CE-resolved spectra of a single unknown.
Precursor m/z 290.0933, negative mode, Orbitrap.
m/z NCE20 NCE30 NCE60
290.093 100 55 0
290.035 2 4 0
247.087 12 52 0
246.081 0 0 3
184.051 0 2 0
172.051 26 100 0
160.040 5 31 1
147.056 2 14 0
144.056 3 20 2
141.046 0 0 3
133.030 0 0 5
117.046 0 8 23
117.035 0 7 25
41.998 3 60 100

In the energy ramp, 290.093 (C17H12N3O2-) starts as the base peak and 41.998 (CNO-) ends as it.
Adduct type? [M-H]-
Which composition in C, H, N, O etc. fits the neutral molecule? C17H13N3O2
SMILES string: O=C(NCc1nc2ccccc2[nH]1)c1coc2ccccc12
